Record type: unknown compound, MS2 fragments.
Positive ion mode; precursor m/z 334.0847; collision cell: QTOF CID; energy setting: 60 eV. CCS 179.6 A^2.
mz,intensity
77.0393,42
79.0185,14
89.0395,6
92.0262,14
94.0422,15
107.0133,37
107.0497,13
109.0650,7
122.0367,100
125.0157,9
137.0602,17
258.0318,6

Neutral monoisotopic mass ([M+H]+): 334.0847 - 1.0073 = 333.0774 Da
Considering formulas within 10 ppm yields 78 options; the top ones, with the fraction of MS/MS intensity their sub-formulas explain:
C17H16ClNO4 +1.9 ppm, 100%
C16H16NO5P +2.4 ppm, 100%
C13H9F2N7O2 -3.5 ppm, 100%
C15H12FN3O5 +4.0 ppm, 100%
Tied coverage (C17H16ClNO4 / C16H16NO5P). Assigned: C17H16ClNO4 | +1.9 ppm | RDBE 10
Proposed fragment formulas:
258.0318 C14H9ClNO2+, loss of C3H8O2
137.0602 C8H9O2+, loss of C9H8ClNO2
125.0157 C7H6Cl+, loss of C10H11NO4; chlorobenzyl
109.0650 C7H9O+, loss of C10H8ClNO3
107.0497 C7H7O+, loss of C10H10ClNO3
89.0395 C7H5+, loss of C10H12ClNO4
77.0393 C6H5+, loss of C11H12ClNO4; phenyl
Fragment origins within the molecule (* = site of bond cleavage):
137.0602 *c1cc(OC)cc(OC)c1
So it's COc1cc(OC)cc(C(=O)Nc2cc(Cl)cc3c2OCC3)c1, which fits C17H16ClNO4.
